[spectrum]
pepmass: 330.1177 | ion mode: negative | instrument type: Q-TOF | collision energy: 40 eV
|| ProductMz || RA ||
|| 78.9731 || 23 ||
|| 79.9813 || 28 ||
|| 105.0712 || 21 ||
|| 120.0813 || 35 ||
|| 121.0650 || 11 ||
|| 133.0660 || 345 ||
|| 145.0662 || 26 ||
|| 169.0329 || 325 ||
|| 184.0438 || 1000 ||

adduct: [M-H]-
neutral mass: 331.1242
precursor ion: C18H20NO3S-
fragments: 184.0438 C8H10NO2S-, 169.0329 C8H9O2S-, 133.0660 C9H9O-, 120.0813 C8H10N-
formula: C18H21NO3S
rdbe: 9
groups: sulfonamide; benzene ring
smiles: CCc1ccccc1S(=O)(=O)NCC1CCOc2ccccc21
